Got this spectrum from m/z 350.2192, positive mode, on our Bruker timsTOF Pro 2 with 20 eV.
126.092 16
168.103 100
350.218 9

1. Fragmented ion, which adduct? [M+H]+
2. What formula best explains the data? C17H27N5O3
3. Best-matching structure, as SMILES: CCc1n[nH]c(C2CN(C(=O)CC3CCCCN3C(C)=O)CCO2)n1
